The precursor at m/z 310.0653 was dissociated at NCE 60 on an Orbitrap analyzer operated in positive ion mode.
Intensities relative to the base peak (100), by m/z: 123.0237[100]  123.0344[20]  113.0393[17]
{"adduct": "[M+H]+", "formula": "C13H12FN3O3S", "smiles": "CSc1nnc(C)c(=O)n1COC(=O)c1cccc(F)c1"}
